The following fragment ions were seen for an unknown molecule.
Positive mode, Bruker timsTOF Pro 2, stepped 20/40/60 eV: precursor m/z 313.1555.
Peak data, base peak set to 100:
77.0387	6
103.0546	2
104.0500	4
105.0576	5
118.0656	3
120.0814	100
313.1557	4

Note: [M+H]+ assumed; M = 313.1555 - 1.0073 = 312.1482 Da.
Formula: C18H20N2O3, +2.7 ppm, RDBE 10 (one of 36 candidates at 10 ppm).
Proposed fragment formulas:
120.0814 C8H10N+, loss of C10H11NO3
105.0576 C7H7N+, loss of C11H14NO3
104.0500 C7H6N+, loss of C11H15NO3
77.0387 C6H5+, loss of C12H16N2O3; phenyl
With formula C18H20N2O3, the structure that explains the spectrum is C(C(=O)NCc1ccc(C(=O)OC)cc1)N(C)c1ccccc1.
